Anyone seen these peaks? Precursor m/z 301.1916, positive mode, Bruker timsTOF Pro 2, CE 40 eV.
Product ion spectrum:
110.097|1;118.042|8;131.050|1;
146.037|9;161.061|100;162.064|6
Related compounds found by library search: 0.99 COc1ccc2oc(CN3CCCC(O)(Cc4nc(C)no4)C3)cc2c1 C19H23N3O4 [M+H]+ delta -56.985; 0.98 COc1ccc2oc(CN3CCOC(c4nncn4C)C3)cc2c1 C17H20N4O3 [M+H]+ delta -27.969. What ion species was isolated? [M+H]+. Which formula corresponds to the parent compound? C18H24N2O2. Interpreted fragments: 161.061 C10H9O2+; 146.037 C9H6O2+; 118.042 C8H6O+. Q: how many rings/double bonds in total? 8. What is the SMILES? COc1ccc2oc(CNCC3CCN(C4CC4)C3)cc2c1.
